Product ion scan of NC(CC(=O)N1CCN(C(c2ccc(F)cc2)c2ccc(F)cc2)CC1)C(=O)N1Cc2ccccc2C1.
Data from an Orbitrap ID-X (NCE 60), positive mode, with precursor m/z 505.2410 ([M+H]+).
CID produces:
Strong (> 30 %):
183.0606 [C13H8F+]; 203.0667 [C13H9F2+]
Medium (5–30 %):
201.0513 [C13H7F2+]
Weak (≤ 5 %):
118.0651 [C8H8N+]; 200.0708 [C12H10NO2+]
